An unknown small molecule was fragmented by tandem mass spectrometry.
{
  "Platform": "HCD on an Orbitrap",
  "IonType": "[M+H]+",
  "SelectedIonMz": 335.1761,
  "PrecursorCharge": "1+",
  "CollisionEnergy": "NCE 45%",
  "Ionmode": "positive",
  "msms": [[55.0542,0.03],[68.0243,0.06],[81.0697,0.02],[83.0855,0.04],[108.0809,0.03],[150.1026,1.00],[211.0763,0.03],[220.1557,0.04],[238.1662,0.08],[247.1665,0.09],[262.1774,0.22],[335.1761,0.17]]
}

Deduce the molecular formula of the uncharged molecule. C14H22N8S. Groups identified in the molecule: aniline nitrogen; thioether. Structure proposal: CSc1ncn(-c2nc(N(C)C)nc(N3CCCCCC3)n2)n1. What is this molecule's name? 4-(AZEPAN-1-YL)-N,N-DIMETHYL-6-[3-(METHYLSULFANYL)-1H-1,2,4-TRIAZOL-1-YL]-1,3,5-TRIAZIN-2-AMINE.
